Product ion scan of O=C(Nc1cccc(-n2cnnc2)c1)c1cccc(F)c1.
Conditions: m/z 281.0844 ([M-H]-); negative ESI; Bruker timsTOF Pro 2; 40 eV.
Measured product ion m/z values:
75.024 11 C6H3-
95.030 28 C6H4F-
115.030 6
158.036 100
185.047 12 C9H5N4O-
211.068 4
281.085 6 C15H10FN4O-
Collision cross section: 165.5
